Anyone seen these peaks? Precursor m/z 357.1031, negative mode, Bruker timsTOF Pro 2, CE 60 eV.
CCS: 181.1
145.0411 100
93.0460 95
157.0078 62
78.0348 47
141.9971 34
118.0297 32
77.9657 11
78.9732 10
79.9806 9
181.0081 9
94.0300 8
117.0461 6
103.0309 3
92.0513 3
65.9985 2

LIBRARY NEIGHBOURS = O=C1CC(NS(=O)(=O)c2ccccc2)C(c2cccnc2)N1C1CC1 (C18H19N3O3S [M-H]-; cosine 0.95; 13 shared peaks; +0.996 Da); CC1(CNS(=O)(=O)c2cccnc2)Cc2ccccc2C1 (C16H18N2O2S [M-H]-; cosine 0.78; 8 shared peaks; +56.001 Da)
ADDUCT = [M-H]-
CANDIDATE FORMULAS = C17H15F5N2O (-0.2 ppm), C25H14N2O (-0.7 ppm), C17H18N4O3S (+1.2 ppm), C15H20FN2O5P (+2.8 ppm), C15H17F3N4OS (+8.0 ppm); 103 CHNOPSFCl formulas within 10 ppm
FORMULA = C17H18N4O3S
RDBE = 11
SMILES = O=C1CC(NS(=O)(=O)c2cccnc2)C(c2cccnc2)N1C1CC1
